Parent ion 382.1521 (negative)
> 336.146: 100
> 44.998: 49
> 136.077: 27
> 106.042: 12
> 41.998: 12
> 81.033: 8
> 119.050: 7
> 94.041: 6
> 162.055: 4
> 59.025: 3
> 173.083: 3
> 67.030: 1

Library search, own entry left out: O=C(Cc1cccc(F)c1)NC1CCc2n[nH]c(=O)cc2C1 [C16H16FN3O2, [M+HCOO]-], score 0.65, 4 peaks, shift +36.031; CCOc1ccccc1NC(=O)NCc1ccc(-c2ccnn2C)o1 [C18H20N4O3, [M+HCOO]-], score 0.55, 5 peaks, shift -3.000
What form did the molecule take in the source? [M+HCOO]-
Empirical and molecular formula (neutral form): C18H19N5O2
Any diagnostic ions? 41.998 = cyanate
Please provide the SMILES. O=C(NCCc1ccc(O)cc1)Nc1ccn(Cc2ccccn2)n1
Instrument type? Orbitrap ID-X, MSn scans merged into one pseudo-MS2
Collision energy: merged NCE 15/20/40/60
